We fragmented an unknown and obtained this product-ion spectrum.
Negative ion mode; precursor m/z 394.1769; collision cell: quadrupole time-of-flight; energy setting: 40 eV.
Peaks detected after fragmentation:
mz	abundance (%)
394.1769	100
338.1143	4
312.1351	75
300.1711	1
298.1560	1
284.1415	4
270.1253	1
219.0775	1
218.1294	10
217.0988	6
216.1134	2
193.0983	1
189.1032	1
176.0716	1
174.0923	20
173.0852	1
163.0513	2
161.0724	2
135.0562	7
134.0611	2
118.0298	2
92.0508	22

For [M-H]- the neutral molecule weighs 394.1769 + 1.0073 = 395.1842.
Searched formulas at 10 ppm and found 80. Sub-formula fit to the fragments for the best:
C22H25N3O4 -0.8 ppm, 100%
C17H26ClN7O2 +1.3 ppm, 100%
C16H26N7O3P +1.8 ppm, 100%
C15H25N9O2S -2.6 ppm, 100%
Candidate C22H25N3O4 preferred (-0.8 ppm, RDBE 12); candidates such as C17H26ClN7O2 achieve the same coverage only with more heteroatom kinds.
Major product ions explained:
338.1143 C18H16N3O4-, loss of C4H8
312.1351 C17H18N3O3-, loss of C5H6O
284.1415 C16H18N3O2-, loss of C6H6O2
218.1294 C12H16N3O-, loss of C10H8O3
217.0988 C12H13N2O2-, loss of C10H11NO2
174.0923 C11H12NO-, loss of C11H12N2O3
135.0562 C7H7N2O-, loss of C15H17NO3
92.0508 C6H6N-, loss of C16H18N2O4
This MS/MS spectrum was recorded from CC1CC1C(=O)Nc1ccc(C(=O)NC2CCN(C(=O)c3ccco3)CC2)cc1, which has the formula C22H25N3O4.
